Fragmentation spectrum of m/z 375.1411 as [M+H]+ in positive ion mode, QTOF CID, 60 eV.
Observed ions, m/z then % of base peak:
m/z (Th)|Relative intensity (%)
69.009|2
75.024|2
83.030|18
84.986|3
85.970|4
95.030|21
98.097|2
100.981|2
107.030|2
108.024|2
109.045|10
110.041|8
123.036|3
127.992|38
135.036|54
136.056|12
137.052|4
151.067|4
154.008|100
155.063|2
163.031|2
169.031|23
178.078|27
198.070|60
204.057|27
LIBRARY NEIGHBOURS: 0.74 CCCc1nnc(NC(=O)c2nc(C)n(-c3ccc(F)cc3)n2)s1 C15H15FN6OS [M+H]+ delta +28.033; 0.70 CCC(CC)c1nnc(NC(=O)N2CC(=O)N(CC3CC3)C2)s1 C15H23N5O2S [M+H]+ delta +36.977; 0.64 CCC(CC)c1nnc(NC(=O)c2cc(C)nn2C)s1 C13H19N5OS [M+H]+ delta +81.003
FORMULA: C17H19FN6OS
FRAGMENTS: 198.070 C8H12N3OS+; 178.078 C9H9FN3+; 127.992 C3H2N3OS+
DIAGNOSTIC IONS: 109.045 = fluorobenzyl
SMILES: CCC(CC)c1nnc(NC(=O)c2nc(C)n(-c3ccc(F)cc3)n2)s1
